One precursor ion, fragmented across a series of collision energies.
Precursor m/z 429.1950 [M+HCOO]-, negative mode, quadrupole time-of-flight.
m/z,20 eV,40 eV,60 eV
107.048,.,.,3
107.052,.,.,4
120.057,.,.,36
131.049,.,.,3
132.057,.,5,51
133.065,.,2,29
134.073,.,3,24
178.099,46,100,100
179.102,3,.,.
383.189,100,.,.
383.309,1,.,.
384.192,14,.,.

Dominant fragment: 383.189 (C21H24FN4O2-) at low energy, 178.099 (C9H12N3O-) at high energy.
1. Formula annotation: C21H25FN4O2
2. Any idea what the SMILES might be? n1cc(NC(=O)NC2(c3ccc(F)cc3)CCCC2)ccc1N1CCOCC1
3. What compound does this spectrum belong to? 3-[1-(4-fluorophenyl)cyclopentyl]-1-[6-(morpholin-4-yl)pyridin-3-yl]urea
